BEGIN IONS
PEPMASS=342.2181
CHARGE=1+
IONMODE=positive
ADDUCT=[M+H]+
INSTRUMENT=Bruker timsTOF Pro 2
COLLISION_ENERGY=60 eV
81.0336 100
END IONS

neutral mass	341.2103
formula	C20H27N3O2
fragments	81.0336 C5H5O+
smiles	Cc1cc(C(=O)NC2CCN3CCCCC23)c(C)n1Cc1ccco1
